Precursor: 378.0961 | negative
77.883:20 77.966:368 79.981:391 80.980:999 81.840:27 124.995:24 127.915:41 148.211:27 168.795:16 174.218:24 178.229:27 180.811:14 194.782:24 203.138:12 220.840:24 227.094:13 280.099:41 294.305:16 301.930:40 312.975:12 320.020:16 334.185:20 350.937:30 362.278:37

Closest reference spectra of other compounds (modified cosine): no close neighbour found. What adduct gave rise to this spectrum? [M-H]-. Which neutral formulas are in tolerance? C17H21N3O3S2 (+2.5 ppm), C9H17F4N7O3S (-4.2 ppm), C12H21F4N3O2S2 (+5.9 ppm), C17H24ClF2NS2 (+7.1 ppm), C16H20ClF2NO5 (+9.4 ppm); 130 CHNOPSFCl formulas within 10 ppm. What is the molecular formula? C17H21N3O3S2. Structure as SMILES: c1cccc(N2CCCCCC2)c1NC(=O)c1csc(S(N)(=O)=O)c1. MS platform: Bruker timsTOF Pro 2. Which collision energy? 40 eV. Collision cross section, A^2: 205.7.
